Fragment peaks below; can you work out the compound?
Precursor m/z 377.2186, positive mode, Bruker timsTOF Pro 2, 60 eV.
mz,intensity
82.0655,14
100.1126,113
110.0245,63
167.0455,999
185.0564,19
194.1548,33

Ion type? [M+H]+. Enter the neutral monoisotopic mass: 376.2111. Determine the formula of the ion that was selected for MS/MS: C19H29N4O4+. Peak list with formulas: 194.1548 C12H20NO+, 167.0455 C7H7N2O3+, 110.0245 C5H4NO2+, 100.1126 C6H14N+. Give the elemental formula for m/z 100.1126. C6H14N+. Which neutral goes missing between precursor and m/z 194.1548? C7H9N3O3. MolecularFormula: C19H28N4O4. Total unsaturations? 8. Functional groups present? amide; piperidine; pyrimidine. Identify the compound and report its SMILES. CC1CCN(C(=O)C2CCN(C(=O)c3cn(C)c(=O)n(C)c3=O)CC2)CC1. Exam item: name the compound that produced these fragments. 1,3-dimethyl-5-[4-(4-methylpiperidine-1-carbonyl)piperidine-1-carbonyl]-1,2,3,4-tetrahydropyrimidine-2,4-dione.
